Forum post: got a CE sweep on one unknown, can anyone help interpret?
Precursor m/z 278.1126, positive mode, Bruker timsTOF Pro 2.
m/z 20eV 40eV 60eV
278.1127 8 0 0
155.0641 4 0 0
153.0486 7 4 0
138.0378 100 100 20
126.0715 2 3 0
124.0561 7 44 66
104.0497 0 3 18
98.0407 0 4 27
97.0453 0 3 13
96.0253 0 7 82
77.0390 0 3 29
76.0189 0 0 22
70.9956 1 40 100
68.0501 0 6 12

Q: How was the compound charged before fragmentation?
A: [M+H]+
Q: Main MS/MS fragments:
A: 138.0378 C7H8NS+; 124.0561 C7H7FN+; 104.0497 C7H6N+; 98.0407 C5H5FN+; 96.0253 C5H3FN+; 76.0189 C5H2N+
Q: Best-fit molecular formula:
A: C14H16FN3S
Q: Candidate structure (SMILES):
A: CC(NCc1csc(C2CC2)n1)c1cncc(F)c1
